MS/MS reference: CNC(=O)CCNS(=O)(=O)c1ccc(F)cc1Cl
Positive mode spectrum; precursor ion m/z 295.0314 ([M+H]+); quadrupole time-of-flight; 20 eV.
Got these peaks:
SHORT (0-5%) | 86.0602 [C4H8NO+] 123.0228 165.0331 [C4H9N2O3S+] 263.9891 [C9H8ClFNO3S+] 277.0209 [C10H11ClFN2O2S+]
MEDIUM (5-30%) | 176.9576 [C6H3ClFOS+] 192.9526 [C6H3ClFO2S+] 295.0319 [C10H13ClFN2O3S+]
TALL (30-100%) | 221.9795 [C7H6ClFNO2S+]
CCS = 157.9
